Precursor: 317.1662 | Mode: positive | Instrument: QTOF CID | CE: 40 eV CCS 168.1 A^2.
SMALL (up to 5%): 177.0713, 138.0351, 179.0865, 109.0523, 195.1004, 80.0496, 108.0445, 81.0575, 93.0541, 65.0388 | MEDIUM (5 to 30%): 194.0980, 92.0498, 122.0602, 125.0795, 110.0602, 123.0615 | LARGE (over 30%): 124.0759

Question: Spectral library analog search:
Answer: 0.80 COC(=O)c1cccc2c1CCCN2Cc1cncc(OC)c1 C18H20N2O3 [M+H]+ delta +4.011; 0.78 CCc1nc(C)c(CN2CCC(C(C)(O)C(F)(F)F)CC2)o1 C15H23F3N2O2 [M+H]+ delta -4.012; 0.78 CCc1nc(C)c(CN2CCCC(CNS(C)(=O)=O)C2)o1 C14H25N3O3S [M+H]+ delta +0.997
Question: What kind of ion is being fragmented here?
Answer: [M+H]+
Question: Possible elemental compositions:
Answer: C18H21FN2O2 (+0.7 ppm), C18H24N2OS (-6.4 ppm), C13H24N4O3S (+6.4 ppm), C12H26ClFN2O4 (+7.6 ppm), C16H20F4N2 (+8.4 ppm); 35 CHNOPSFCl formulas within 10 ppm
Question: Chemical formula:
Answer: C18H21FN2O2
Question: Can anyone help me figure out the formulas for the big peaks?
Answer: 194.0980 C11H13FNO+; 124.0759 C7H10NO+; 92.0498 C6H6N+
Question: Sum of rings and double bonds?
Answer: 9
Question: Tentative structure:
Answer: COc1ccc(CNC2CC(C)(C)Oc3cc(F)ccc32)cn1
